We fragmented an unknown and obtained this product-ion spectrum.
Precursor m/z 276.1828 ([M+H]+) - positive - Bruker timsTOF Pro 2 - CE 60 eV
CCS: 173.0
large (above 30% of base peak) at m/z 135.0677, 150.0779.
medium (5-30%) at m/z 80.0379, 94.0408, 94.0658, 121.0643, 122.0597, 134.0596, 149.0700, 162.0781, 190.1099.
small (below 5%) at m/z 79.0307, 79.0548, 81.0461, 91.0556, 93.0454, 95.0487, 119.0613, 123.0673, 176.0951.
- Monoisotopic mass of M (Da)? 275.1746
- Elemental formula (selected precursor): C14H22N5O+
- Fragment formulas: 190.1099 C9H12N5+, 176.0951 C8H10N5+, 162.0781 C7H8N5+, 150.0779 C6H8N5+, 135.0677 C6H7N4+, 95.0487 C6H7O+, 94.0658 C6H8N+, 91.0556 C7H7+
- Give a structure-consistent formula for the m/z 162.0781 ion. C7H8N5+
- Loss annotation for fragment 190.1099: C5H10O
- Formula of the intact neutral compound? C14H21N5O
- Double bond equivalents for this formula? 7
- What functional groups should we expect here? aniline nitrogen
- Top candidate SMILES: Cc1nnc2ccc(NCC3CCOC(C)(C)C3)nn12
